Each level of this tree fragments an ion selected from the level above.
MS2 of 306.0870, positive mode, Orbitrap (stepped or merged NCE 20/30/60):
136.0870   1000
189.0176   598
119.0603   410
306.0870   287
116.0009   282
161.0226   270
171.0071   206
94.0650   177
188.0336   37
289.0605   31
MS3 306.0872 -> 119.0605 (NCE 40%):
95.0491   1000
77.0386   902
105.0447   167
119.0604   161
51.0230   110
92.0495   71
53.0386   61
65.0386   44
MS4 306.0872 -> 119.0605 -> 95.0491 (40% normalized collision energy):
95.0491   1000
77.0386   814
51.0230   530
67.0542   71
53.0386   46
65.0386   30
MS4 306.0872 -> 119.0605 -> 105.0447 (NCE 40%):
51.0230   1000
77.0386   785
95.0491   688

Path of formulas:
C12H13ClN7O+ -(C5H6ClN5O)-> C7H7N2+ -(CH2)-> C6H5N2+
Question: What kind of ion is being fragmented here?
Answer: [M+H]+
Question: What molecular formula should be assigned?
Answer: C12H12ClN7O
Question: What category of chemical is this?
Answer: Organoheterocyclic compounds > Diazines > Pyrazines
Question: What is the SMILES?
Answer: NC(=NC(=O)c1nc(Cl)c(N)nc1N)Nc1ccccc1
